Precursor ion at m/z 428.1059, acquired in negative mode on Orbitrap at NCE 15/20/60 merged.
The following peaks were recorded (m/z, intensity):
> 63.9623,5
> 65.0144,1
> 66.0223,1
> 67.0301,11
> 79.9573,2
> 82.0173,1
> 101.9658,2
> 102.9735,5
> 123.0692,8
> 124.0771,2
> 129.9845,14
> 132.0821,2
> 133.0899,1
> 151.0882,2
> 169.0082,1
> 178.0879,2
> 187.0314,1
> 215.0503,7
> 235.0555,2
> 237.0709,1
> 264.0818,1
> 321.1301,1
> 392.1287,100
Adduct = [M+Cl]-
Formula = C18H23N3O5S
Smiles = CN(c1cccc(CCC(=O)O)c1)S(=O)(=O)c1cnn(C2CCOCC2)c1
